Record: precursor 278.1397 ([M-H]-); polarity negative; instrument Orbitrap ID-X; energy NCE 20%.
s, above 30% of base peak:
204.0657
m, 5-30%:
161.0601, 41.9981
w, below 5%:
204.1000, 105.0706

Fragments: 204.0657 C11H10NO3-; 161.0601 C10H9O2-; 41.9981 CNO-
Diagnostic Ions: 41.9981 = cyanate
Formula: C15H21NO4
Rdbe: 6
Groups: carboxylic acid; carbamate; benzene ring
Smiles: Cc1cccc(CC(NC(=O)OC(C)(C)C)C(=O)O)c1
